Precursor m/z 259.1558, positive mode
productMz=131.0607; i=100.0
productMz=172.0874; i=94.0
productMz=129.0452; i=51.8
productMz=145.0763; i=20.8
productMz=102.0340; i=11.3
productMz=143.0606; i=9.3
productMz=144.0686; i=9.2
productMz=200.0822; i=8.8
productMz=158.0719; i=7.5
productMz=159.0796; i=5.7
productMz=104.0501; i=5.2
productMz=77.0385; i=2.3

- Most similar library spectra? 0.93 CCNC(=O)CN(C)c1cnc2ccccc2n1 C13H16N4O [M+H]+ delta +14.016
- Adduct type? [M+H]+
- Formula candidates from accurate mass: C14H18N4O (+1.8 ppm), C13H22O5 (+7.0 ppm), C8H20F2N4O3 (-7.1 ppm), C7H15FN10 (+7.8 ppm); 10 CHNOPSFCl formulas within 10 ppm
- Determine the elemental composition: C14H18N4O
- Can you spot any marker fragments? 77.0385 = phenyl
- Name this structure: 2-[methyl(quinoxalin-2-yl)amino]-N-(propan-2-yl)acetamide
- SMILES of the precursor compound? CC(C)NC(=O)CN(C)c1cnc2ccccc2n1
- Instrument: Bruker timsTOF Pro 2
- Collision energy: 40 eV
- Collision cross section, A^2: 162.6
